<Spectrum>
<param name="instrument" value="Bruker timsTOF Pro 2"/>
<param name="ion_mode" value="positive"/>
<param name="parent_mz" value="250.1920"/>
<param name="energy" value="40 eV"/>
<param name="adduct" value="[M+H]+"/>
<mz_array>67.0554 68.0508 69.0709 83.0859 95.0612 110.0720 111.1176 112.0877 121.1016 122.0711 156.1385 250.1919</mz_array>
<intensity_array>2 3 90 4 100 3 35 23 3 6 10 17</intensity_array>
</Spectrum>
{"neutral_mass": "249.1841", "precursor_ion": "C14H24N3O+", "fragments": "111.1176 C8H15+; 95.0612 C5H7N2+; 69.0709 C5H9+", "formula": "C14H23N3O", "rdbe": "5", "groups": "amide; pyrazole", "smiles": "Cc1n[nH]c(C)c1NC(=O)C1CC(C)CC(C)C1", "name": "N-(3,5-dimethyl-1H-pyrazol-4-yl)-3,5-dimethylcyclohexane-1-carboxamide"}
